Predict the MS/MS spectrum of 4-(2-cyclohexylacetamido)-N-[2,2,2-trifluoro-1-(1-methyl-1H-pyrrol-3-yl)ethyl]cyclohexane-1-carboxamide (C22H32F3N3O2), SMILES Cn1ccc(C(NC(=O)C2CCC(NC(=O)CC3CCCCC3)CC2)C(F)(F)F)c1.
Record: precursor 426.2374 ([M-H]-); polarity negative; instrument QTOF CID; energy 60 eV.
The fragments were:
>30% at m/z 227.1073.
5-30% at m/z 68.9949 [CF3-]; 105.0445 [C6H5N2-]; 166.1229 [C10H16NO-]; 227.1133 [C12H15F2NO-]; 242.1327.
